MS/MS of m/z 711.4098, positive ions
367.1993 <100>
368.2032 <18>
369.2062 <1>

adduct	[2M+Na]+
neutral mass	344.2100
formula	C20H28N2O3
fragments	367.1993 C20H28N2NaO3+
instrument	Bruker timsTOF Pro 2
collision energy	60 eV
ccs	247.6
